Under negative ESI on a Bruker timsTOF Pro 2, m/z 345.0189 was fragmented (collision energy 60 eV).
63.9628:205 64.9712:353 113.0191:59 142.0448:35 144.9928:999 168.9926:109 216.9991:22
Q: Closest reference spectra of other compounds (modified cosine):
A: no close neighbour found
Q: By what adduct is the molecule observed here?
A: [M-H]-
Q: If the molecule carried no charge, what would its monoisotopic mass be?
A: 346.0257
Q: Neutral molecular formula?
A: C13H12F2N2O3S2
Q: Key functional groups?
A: amide; sulfonamide; benzene ring; thiophene; aryl fluoride
Q: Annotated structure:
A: CNS(=O)(=O)c1csc(C(=O)N(C)c2ccc(F)c(F)c2)c1
